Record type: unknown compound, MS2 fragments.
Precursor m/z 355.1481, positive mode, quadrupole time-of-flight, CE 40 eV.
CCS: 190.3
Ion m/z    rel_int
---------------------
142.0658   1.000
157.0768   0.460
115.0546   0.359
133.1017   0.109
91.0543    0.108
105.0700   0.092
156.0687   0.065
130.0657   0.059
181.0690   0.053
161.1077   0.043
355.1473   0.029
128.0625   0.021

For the [M+H]+ case the neutral comes to 355.1481 - 1.0073 = 354.1408 Da.
Accurate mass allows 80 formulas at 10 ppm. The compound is C20H22N2O2S (+1.8 ppm, 11 rings plus double bonds).
Which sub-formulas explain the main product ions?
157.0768 C10H9N2+, loss of C10H14O2S
142.0658 C10H8N+, loss of C10H15NO2S
133.1017 C10H13+, loss of C10H10N2O2S
115.0546 C9H7+, loss of C11H16N2O2S
91.0543 C7H7+, loss of C13H16N2O2S; benzyl/tropylium
Substructure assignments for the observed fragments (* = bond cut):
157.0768 *NCc1nccc2ccccc12
142.0658 *Cc1nccc2ccccc12
133.1017 *c1ccc(C(C)CC)cc1
We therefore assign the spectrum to CCC(C)c1ccc(S(=O)(=O)NCc2nccc3ccccc23)cc1, a compound of formula C20H22N2O2S.
